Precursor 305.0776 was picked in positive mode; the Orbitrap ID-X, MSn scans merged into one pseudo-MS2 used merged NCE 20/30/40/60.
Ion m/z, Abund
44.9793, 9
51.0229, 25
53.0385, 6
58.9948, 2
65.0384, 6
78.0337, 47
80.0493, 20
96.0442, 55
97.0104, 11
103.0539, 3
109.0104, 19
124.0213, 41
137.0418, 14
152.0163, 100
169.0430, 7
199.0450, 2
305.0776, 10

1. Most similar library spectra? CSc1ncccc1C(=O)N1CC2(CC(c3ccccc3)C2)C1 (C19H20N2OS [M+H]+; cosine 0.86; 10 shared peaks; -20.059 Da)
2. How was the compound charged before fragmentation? [M+H]+
3. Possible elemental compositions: C15H16N2OS2 (-0.3 ppm), C9H15F3N2O4S (-0.5 ppm), C15H8N6O2 (-1.8 ppm); 32 CHNOPSFCl formulas within 5 ppm
4. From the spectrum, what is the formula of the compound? C15H16N2OS2
5. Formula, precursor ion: C15H17N2OS2+
6. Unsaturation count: 9
7. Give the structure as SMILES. CSc1ncccc1C(=O)NCC1(c2ccsc2)CC1
